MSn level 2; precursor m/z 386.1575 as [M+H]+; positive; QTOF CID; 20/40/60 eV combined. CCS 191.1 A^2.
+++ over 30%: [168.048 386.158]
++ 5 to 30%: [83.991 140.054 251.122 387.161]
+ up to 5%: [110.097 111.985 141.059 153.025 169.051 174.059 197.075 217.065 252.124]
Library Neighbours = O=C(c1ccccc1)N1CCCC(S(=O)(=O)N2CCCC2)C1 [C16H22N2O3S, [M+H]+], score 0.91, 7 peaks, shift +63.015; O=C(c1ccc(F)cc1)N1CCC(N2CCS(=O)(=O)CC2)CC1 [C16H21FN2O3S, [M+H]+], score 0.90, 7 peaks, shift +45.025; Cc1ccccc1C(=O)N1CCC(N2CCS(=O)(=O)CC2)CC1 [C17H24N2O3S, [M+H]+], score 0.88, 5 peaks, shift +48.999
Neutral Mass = 385.1494
Formula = C17H27N3O3S2
Smiles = c1(C(C)(C)C)ncc(C(=O)N2CCC(N3CCS(=O)(=O)CC3)CC2)s1
